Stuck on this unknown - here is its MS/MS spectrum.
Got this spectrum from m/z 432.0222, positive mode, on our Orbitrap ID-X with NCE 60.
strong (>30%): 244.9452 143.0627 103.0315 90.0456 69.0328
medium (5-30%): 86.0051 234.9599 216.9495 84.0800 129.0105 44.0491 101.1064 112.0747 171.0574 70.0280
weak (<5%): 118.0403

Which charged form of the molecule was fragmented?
[M+H]+
Best-fit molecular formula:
C15H18IN3O2S
What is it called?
N-(2-ethyl-3-oxopiperazine-1-carbonothioyl)-3-iodo-4-methylbenzamide
Enter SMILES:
N(C(=O)c1ccc(C)c(I)c1)C(=S)N1CCNC(=O)C1CC
